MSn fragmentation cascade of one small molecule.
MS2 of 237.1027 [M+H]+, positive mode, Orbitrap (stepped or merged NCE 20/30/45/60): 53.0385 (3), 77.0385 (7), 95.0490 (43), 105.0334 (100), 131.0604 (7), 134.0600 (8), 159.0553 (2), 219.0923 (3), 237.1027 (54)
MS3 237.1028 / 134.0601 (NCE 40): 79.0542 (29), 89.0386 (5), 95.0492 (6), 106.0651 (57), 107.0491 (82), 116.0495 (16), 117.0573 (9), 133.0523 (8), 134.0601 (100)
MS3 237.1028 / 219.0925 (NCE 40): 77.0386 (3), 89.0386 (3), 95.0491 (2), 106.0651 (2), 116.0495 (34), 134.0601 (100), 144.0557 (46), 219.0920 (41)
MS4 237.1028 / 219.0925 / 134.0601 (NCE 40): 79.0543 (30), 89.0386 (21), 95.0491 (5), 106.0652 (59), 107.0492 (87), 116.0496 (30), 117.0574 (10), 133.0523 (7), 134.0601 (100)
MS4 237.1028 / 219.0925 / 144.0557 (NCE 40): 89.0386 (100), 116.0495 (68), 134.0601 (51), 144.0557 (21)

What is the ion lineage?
C15H13N2O+, minus H2O gives C15H11N2+
Based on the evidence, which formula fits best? C15H12N2O. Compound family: Indoles. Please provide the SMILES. C(=O)(Nc1ccc2[nH]ccc2c1)c1ccccc1. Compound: N-(1H-indol-5-yl)benzamide.
